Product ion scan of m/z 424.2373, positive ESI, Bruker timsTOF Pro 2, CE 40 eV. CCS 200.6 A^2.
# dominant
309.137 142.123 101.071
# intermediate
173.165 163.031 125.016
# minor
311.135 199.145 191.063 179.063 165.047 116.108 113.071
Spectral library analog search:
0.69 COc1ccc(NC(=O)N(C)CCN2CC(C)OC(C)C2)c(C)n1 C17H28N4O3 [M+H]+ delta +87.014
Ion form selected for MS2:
[M+H]+
Give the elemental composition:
C22H34ClN3O3
MS2 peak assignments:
309.137 C16H22ClN2O2+; 173.165 C9H21N2O+; 142.123 C8H16NO+; 125.016 C7H6Cl+; 101.071 C4H9N2O+
Product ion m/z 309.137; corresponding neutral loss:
C6H13NO
SMILES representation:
C1CC(CNC(=O)N(C)CCN2CC(C)OC(C)C2)(c2ccc(Cl)cc2)CCO1
